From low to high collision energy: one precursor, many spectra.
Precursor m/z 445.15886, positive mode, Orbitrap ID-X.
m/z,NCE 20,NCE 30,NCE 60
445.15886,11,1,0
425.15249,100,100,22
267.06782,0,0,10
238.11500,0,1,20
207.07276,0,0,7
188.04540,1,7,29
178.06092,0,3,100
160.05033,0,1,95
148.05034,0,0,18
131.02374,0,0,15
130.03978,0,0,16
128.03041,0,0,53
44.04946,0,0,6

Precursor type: [M+H]+
Anyone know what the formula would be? C21H19F3N6O2
Best-matching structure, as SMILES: O=C(Cn1cnc2ncccc2c1=O)N1CC2CN(c3ccc(C(F)(F)F)cn3)CC2C1
